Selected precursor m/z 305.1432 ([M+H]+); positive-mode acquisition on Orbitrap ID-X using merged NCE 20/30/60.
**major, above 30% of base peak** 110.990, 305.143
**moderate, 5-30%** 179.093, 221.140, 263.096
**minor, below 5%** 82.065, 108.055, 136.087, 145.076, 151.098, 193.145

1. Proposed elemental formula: C15H20N4OS
2. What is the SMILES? CC(C)n1cnnc1C1CCN(C(=O)c2cccs2)CC1
3. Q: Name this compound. 4-[4-(PROPAN-2-YL)-4H-1,2,4-TRIAZOL-3-YL]-1-(THIOPHENE-2-CARBONYL)PIPERIDINE
